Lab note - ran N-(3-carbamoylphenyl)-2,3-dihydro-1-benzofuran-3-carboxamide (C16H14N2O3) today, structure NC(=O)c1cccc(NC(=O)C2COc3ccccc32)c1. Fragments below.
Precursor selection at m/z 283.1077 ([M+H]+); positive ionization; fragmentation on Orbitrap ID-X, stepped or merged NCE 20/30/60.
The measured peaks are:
strong (>30%): 266.081 119.049 91.054
medium (5-30%): 283.108 210.092 165.070 137.071 94.065
weak (<5%): 244.039 182.097 180.081 168.081 167.073 154.065 120.044 103.054 95.049 92.049 65.038
